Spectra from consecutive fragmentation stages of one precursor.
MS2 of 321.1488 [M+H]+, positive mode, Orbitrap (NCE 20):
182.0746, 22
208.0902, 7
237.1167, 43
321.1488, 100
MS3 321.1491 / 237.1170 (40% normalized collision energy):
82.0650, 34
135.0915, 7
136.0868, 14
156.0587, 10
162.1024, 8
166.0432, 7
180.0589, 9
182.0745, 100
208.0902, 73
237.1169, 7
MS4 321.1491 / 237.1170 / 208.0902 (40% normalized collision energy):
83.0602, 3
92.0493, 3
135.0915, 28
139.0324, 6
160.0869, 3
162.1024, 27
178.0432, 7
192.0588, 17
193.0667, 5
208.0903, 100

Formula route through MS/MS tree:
C14H21N6OS+, minus C3H4N2O gives C11H17N4S+, minus CH3N gives C10H14N3S+
FORMULA: C14H20N6OS
SMILES: n1cc(C)c(N2CCN(Cc3noc(C)n3)CC2)nc1SC
